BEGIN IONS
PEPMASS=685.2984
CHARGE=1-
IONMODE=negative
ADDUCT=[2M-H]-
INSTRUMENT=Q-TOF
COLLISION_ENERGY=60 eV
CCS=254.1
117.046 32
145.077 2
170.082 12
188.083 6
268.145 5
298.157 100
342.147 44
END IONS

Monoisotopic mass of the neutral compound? 343.1532
Formula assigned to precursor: C36H41N6O8-
Note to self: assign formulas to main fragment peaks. 342.147 C18H20N3O4-; 298.157 C17H20N3O2-; 188.083 C10H10N3O-; 170.082 C8H12NO3-; 117.046 C7H5N2-
Which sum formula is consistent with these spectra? C18H21N3O4
Ring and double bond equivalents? 10
Assigned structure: CC(C(=O)N1CC2COCCC2(C(=O)O)C1)n1cnc2ccccc21
